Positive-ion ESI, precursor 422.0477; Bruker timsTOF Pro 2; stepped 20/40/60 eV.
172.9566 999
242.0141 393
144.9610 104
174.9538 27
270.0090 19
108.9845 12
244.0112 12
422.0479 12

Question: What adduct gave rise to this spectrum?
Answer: [M+H]+
Question: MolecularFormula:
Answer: C19H14Cl2FN3O3
Question: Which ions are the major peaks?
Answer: 144.9610 C6H3Cl2+
Question: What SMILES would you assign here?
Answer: O=C(c1cc(Cl)ccc1Cl)N1CCCC1c1nc(-c2ccc(O)cc2F)no1
